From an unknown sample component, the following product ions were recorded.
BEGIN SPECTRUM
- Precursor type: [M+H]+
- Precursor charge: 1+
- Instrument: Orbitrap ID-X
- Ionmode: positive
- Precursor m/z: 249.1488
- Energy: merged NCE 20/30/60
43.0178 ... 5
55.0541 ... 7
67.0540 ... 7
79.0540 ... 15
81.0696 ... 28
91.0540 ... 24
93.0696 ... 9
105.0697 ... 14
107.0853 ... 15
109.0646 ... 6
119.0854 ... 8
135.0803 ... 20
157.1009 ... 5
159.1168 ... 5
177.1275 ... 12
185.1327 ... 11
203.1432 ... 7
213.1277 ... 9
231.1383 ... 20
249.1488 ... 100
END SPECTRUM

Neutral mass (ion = [M+H]+): 249.1488 - 1.0073 = 248.1415 Da.
5 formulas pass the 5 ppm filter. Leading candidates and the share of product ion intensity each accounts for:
C15H20O3 +1.1 ppm, 96%
C8H20N6OS -1.6 ppm, 50%
C13H22F2S +2.0 ppm, 36%
C12H21FO4 -3.5 ppm, 33%
A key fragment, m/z 135.0803, matches C9H11O+ derived from C15H20O3 and has no counterpart in C8H20N6OS.
The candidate C15H20O3 wins on explained fragment intensity; error +1.1 ppm, RDBE 6.
Key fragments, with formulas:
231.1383 C15H19O2+, loss of water (H2O)
135.0803 C9H11O+, loss of C6H10O2
107.0853 C8H11+, loss of C7H10O3
105.0697 C8H9+, loss of C7H12O3
91.0540 C7H7+, loss of C8H14O3
81.0696 C6H9+, loss of C9H12O3
79.0540 C6H7+, loss of C9H14O3
Structural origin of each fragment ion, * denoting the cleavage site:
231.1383 *C(=O)C(=C)C1CCC(C)C2CC(=O)C(C)=C2C1
Class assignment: Prenol lipids / Sesquiterpenoids
Q: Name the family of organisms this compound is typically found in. Asteraceae
Solution: Rupestonic acid (C15H20O3), SMILES C=C(C(=O)O)C1CCC(C)C2CC(=O)C(C)=C2C1.
